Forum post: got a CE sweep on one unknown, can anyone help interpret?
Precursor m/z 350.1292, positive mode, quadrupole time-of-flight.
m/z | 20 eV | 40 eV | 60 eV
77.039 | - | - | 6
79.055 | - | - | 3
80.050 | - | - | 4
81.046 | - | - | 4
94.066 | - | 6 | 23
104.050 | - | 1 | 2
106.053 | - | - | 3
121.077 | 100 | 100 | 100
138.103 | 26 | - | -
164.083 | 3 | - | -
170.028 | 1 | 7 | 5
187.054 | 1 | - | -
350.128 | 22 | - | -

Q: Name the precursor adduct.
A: [M+H]+
Q: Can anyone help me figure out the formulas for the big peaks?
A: 138.103 C7H12N3+; 121.077 C7H9N2+; 94.066 C6H8N+
Q: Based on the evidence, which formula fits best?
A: C15H19N5O3S
Q: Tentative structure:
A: NS(=O)(=O)c1cccc(CNC(=O)NC2CCCc3cn[nH]c32)c1
